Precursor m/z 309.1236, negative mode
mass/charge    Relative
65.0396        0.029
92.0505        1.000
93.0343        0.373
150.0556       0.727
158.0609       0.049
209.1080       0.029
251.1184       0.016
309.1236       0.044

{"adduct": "[M-H]-", "formula": "C18H18N2O3", "groups": "amide, lactam, benzene ring", "smiles": "c1(N2CC(NC(=O)COc3ccccc3)CC2=O)ccccc1", "name": "N-(5-oxo-1-phenylpyrrolidin-3-yl)-2-phenoxyacetamide", "instrument": "Orbitrap ID-X, MSn scans merged into one pseudo-MS2", "collision_energy": "stepped or merged NCE 20/30/40/60"}
